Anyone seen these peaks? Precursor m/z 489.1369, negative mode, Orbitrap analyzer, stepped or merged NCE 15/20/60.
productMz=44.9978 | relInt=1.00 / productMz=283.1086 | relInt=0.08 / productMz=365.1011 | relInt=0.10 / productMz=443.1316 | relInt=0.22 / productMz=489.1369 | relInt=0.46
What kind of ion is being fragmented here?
[M+HCOO]-
Neutral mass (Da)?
444.1407
Which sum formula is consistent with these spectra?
C24H25FO5S
Annotated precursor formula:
C25H26FO7S-
Class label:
Carbohydrates and carbohydrate conjugates
Structure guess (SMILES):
Cc1ccc(C2OC(CO)C(O)C(O)C2O)cc1Cc1ccc(-c2ccc(F)cc2)s1
Compound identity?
Canagliflozin
